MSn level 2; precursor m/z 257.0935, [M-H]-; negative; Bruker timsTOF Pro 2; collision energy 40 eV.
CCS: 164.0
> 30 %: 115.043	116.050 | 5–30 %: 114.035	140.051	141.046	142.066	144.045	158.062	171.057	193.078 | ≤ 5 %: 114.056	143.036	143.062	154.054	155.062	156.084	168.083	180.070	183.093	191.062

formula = C14H14N2O3
smiles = C=CCN(CC(=O)O)C(=O)c1cccc2[nH]ccc12
name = 2-[1-(1H-indol-4-yl)-N-(prop-2-en-1-yl)formamido]acetic acid
